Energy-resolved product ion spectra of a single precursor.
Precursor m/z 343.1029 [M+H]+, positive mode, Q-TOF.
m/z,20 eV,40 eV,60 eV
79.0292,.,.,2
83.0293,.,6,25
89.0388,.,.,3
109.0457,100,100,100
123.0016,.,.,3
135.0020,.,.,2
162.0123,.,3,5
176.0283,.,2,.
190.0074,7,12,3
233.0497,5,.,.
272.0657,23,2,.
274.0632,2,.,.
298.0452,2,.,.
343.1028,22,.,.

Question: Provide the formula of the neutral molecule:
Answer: C17H15FN4OS
Question: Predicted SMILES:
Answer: CCN(Cc1cccc(F)c1)C(=O)c1csc(-c2cnccn2)n1
